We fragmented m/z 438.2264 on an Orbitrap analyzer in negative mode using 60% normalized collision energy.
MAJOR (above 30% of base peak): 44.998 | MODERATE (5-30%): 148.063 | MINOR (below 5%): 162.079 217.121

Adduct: [M+HCOO]-
Candidate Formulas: C21H27N7O (+1.2 ppm), C19H32N5O2P (-3.0 ppm), C19H37FNO2PS (+3.9 ppm); 23 CHNOPSFCl formulas within 5 ppm
Formula: C21H27N7O
Fragments: 148.063 C6H6N5-
Smiles: Cc1cc(C)cc(C(C)NC(=O)N2CCN(c3ncnc4c3cnn4C)CC2)c1
